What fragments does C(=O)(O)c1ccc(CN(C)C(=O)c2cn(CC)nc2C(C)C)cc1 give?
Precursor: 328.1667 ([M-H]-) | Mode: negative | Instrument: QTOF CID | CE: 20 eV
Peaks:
strong (>30%): 328.167 256.146 172.077
medium (5-30%): 284.177 163.087
weak (<5%): 241.134 215.119 194.130 157.053 115.056
Ion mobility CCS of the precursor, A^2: 191.4
